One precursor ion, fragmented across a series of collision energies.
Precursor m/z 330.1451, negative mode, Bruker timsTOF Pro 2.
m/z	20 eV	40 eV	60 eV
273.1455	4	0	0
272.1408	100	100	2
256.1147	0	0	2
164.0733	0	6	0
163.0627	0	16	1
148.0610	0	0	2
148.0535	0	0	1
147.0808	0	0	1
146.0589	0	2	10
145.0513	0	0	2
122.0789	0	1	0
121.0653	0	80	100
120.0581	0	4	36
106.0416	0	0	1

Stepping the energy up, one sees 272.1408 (C15H18N3O2-) lose its lead to 121.0653 (C8H9O-).
How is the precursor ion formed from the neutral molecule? [M-H]-
What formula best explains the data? C17H21N3O4
Structure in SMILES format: Cc1cc(C(=O)NC(C)c2cnn(C)c2)cc(C)c1OCC(=O)O
